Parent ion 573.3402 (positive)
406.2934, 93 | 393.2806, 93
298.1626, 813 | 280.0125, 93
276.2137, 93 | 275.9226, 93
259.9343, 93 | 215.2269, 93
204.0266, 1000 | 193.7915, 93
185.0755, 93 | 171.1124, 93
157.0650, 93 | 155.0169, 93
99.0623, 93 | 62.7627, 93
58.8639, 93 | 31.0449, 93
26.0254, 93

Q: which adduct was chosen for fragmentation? [2M+Na]+
Exact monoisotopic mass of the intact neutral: 275.1746
What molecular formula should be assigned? C14H21N5O
Give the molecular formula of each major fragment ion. 298.1626 C14H21N5NaO+
Give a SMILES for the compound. Cc1nc(CC)cc(N2CCC3C(C2)NC(=O)N3C)n1
Name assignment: (3aR,7aS)-5-(6-ethyl-2-methylpyrimidin-4-yl)-1-methyl-octahydro-1H-imidazo[4,5-c]pyridin-2-one
MS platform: Bruker timsTOF Pro 2
Collision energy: 60 eV
Collision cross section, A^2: 226.0
